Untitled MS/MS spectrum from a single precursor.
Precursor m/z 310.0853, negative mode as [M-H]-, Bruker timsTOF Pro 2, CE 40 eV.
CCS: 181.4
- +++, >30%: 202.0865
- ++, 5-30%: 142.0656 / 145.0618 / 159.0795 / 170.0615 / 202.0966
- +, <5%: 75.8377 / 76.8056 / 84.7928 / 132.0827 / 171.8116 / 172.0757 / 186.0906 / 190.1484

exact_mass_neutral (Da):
311.0924
What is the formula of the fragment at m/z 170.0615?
C11H8NO-
Loss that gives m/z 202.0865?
C3H5ClO2
Which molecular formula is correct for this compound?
C15H18ClNO4
Groups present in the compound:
carboxylic acid, amide, benzene ring, aryl chloride
Give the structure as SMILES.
CC(NC(=O)C1(c2ccccc2Cl)CCOCC1)C(=O)O
